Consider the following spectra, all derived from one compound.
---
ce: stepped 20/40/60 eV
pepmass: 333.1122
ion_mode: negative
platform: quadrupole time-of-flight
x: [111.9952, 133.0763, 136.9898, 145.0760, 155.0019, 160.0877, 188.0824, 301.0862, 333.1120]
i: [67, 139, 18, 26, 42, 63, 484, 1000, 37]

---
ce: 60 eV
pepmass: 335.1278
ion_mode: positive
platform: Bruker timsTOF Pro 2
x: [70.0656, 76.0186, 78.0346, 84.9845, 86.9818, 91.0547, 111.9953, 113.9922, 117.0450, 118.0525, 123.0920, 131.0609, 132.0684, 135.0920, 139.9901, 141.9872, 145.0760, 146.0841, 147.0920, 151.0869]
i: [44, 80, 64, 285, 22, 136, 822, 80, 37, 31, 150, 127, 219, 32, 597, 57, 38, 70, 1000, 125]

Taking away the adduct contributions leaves 334.1195 from 333.1122 as [M-H]-; 334.1205 from 335.1278 as [M+H]+.
Formula: C16H19ClN4O2
Fragments: from the [M+H]+ precursor, 147.0920 C9H11N2+; 139.9901 C6H3ClNO+; 132.0684 C8H8N2+; 123.0920 C7H11N2+; 111.9953 C5H3ClN+
Smiles: COC1CC(c2nc(C)c(C)[nH]2)N(C(=O)c2ccncc2Cl)C1
